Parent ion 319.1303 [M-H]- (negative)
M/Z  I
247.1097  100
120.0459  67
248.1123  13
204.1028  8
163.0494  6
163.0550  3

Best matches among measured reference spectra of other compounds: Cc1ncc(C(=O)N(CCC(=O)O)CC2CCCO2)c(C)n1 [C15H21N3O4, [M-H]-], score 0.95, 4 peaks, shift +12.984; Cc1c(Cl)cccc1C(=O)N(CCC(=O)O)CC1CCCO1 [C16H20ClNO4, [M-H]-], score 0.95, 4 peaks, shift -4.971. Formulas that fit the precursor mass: C8H22ClFN6O4 (+0.2 ppm), C16H20N2O5 (+1.1 ppm), C9H18ClFN10 (-4.0 ppm), C10H21N6O4P (+4.3 ppm); 46 CHNOPSFCl formulas within 10 ppm. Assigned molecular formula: C16H20N2O5. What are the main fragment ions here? 247.1097 C13H15N2O3-, 204.1028 C12H14NO2-, 120.0459 C7H6NO-. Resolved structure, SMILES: C(=O)(c1cccc(C(N)=O)c1)N(CCC(=O)O)CC1CCCO1. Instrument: Bruker timsTOF Pro 2. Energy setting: 40 eV. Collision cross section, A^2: 173.7.
